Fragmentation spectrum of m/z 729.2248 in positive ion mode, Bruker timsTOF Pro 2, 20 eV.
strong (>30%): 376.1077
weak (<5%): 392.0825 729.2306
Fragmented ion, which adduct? [2M+Na]+
Formula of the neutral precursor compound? C19H16FN3O3
Can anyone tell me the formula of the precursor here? C38H32F2N6NaO6+
